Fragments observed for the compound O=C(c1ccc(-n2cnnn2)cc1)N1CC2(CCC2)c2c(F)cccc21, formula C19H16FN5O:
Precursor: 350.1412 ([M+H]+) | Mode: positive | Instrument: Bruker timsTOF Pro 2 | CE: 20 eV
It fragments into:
117.0451   3; 145.0403   100; 176.0517   4; 176.0876   3; 178.1033   8; 186.0727   4; 204.0827   3; 294.1047   6; 307.1252   6; 322.1105   16; 322.1359   3; 350.1416   69
Collision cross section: 277.9
